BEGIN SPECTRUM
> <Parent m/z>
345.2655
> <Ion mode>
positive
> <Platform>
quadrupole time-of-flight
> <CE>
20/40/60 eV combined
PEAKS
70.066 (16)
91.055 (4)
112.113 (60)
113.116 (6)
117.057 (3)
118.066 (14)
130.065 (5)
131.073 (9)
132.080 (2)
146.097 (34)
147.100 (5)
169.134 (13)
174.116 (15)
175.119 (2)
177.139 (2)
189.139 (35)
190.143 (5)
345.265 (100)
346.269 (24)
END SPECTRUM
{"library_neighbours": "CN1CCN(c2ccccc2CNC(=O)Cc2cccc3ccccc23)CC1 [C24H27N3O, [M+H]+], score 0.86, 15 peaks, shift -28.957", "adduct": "[M+H]+", "formula": "C20H32N4O", "precursor_ion": "C20H33N4O+", "smiles": "CC1CCN(CC(=O)NCc2ccccc2N2CCN(C)CC2)CC1"}
